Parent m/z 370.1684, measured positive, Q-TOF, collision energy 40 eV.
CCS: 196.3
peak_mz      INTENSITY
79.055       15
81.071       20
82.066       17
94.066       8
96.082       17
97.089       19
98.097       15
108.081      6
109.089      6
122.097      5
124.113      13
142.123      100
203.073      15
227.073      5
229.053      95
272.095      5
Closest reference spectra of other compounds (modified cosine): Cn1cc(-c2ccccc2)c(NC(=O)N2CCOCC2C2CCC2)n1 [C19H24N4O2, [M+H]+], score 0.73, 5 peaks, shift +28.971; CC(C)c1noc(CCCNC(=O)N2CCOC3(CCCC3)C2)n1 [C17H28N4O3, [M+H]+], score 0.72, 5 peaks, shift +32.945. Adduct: [M+H]+. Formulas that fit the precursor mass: C19H20FN5O2 (+2.8 ppm), C19H29ClNO2P (-3.6 ppm), C16H26F3NO3S (+7.0 ppm), C16H21F6N3 (-7.7 ppm); 60 CHNOPSFCl formulas within 10 ppm. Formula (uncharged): C19H20FN5O2. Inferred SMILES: CC1(C2CC2)CN(C(=O)Nc2ccn(-c3ccc(C#N)cc3F)n2)CCO1.
